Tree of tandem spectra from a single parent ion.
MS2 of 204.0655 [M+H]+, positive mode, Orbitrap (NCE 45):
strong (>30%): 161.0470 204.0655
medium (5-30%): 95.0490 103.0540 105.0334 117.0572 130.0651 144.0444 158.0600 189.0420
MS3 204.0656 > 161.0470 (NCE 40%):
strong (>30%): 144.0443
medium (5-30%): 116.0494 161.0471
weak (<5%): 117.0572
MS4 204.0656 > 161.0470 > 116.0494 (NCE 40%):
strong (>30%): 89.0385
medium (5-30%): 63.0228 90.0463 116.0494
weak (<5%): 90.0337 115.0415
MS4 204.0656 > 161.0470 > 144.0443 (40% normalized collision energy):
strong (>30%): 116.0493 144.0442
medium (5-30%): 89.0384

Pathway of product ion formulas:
C11H10NO3+ -(C2H3O)-> C9H7NO2+ -(CHO2)-> C8H6N+
C11H10NO3+ -(C2H3O)-> C9H7NO2+ -(HO)-> C9H6NO+
{"formula": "C11H9NO3", "smiles": "O=C(O)Cc1cc(-c2ccccc2)on1"}
